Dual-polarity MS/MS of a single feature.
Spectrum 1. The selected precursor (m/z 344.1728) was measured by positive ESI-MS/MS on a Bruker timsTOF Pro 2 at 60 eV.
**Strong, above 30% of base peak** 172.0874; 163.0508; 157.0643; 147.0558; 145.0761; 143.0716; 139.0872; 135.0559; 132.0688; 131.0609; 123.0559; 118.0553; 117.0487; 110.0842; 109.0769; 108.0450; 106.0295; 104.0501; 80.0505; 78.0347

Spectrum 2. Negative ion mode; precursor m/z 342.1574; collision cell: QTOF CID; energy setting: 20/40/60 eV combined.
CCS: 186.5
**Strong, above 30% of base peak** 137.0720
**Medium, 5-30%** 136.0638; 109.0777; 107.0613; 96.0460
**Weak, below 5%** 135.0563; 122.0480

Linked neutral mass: 343.1655 from 344.1728 as [M+H]+; 343.1647 from 342.1574 as [M-H]-
Q: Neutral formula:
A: C17H21N5O3
Q: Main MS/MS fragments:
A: from the [M-H]- precursor, 137.0720 C7H9N2O-; 109.0777 C6H9N2-; 107.0613 C6H7N2-; 96.0460 C5H6NO-
Q: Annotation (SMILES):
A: CNC(=O)c1ccc(C(=O)N2CCOCC2c2c(C)n[nH]c2C)cn1
